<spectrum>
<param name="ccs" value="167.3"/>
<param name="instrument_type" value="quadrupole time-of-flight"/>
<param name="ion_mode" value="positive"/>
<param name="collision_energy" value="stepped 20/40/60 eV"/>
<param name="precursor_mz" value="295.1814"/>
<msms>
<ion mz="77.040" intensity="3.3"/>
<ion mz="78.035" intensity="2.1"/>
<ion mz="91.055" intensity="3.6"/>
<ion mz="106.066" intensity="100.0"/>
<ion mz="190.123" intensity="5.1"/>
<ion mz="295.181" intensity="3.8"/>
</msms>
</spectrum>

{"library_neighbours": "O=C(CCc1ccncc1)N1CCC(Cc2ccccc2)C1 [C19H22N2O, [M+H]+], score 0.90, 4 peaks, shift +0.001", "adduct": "[M+H]+", "formula": "C19H22N2O", "fragments": "190.123 C12H16NO+; 106.066 C7H8N+; 91.055 C7H7+; 77.040 C6H5+", "diagnostic_ions": "91.055 = benzyl/tropylium; 77.040 = phenyl", "smiles": "O=C(NCCc1ccncc1)C1(Cc2ccccc2)CCC1", "name": "1-benzyl-N-[2-(pyridin-4-yl)ethyl]cyclobutane-1-carboxamide"}
